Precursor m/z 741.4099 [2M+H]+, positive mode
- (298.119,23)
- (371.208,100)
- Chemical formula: C20H26N4O3
- Key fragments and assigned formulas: 371.208 C20H27N4O3+; 298.119 C16H16N3O3+
- Proposed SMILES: CC(C)(C)NC(=O)CN(CC)C(=O)c1ccc2c(=O)n3c(nc2c1)CCC3
- Instrument: Bruker timsTOF Pro 2
- CE: 20 eV
- CCS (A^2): 274.4
